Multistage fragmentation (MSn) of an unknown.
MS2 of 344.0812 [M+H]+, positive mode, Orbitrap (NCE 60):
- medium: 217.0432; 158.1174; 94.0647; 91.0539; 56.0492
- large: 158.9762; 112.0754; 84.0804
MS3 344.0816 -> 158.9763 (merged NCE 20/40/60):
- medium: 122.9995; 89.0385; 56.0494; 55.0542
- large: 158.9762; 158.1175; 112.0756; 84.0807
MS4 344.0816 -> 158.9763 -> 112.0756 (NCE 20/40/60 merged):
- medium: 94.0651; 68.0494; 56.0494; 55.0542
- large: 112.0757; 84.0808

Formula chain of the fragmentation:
C16H20Cl2NO3+ -(C9H15NO3)-> C7H5Cl2+
1. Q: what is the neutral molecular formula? C16H19Cl2NO3
2. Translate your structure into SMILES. CCOC(=O)C1CCN(C(=O)Cc2ccc(Cl)c(Cl)c2)CC1
